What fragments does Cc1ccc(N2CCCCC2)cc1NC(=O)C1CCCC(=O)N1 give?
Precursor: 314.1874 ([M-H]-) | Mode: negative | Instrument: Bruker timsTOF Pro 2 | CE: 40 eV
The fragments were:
Product m/z:
94.0281; 96.0453; 124.0398; 159.0535; 171.0550; 189.1395; 296.1732; 314.1878
int:
0.05; 0.29; 0.06; 0.03; 0.03; 1.00; 0.02; 0.90
ion:
C5H4NO-; C5H6NO-; C6H6NO2-; -; C10H7N2O-; C12H17N2-; C18H22N3O-; C18H24N3O2-
Collision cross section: 187.7
